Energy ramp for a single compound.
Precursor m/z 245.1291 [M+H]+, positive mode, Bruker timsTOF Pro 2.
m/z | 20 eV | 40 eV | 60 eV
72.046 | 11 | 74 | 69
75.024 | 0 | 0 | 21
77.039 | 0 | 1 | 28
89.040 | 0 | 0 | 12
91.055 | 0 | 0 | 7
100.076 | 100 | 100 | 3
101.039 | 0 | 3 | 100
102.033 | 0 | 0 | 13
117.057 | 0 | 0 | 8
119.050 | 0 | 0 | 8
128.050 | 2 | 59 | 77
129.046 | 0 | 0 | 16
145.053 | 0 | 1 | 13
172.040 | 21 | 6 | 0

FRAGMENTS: 172.040 C10H6NO2+; 145.053 C9H7NO+; 128.050 C9H6N+; 100.076 C5H10NO+; 77.039 C6H5+; 72.046 C3H6NO+
FORMULA: C14H16N2O2
SMILES: O(C(=O)N(CC)CC)c1cccc2cccnc12
